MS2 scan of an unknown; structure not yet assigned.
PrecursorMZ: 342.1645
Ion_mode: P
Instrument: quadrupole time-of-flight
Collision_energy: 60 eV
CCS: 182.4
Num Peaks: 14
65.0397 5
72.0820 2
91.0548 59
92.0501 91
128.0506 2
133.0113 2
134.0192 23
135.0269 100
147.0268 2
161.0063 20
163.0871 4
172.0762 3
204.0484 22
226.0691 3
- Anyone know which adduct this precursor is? [M+H]+
- Anyone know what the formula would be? C19H23N3OS
- Which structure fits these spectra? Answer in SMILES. CN(C)CCN(Cc1ccncc1)C(=O)C1CSc2ccccc21
